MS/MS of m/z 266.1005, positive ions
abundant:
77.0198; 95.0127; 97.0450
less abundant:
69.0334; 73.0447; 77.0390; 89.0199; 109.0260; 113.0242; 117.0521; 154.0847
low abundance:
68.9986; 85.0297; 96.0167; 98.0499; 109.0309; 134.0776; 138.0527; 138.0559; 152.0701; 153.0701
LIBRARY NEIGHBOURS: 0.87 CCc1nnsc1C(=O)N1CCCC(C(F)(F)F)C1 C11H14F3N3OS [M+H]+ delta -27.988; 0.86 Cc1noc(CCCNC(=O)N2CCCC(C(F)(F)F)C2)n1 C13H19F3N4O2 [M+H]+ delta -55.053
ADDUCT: [M+H]+
FORMULA: C11H14F3NO3
FRAGMENTS: 154.0847 C6H11F3N+; 117.0521 C6H7F2+; 109.0260 C4H4F3+; 97.0450 C6H6F+; 95.0127 C5H3O2+; 89.0199 C4H3F2+; 77.0198 C3H3F2+; 73.0447 C4H6F+
SMILES: O=C(O)C1(C(=O)N2CCCC(C(F)(F)F)C2)CC1
INSTRUMENT: Bruker timsTOF Pro 2
COLLISION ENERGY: 60 eV
CCS: 149.9
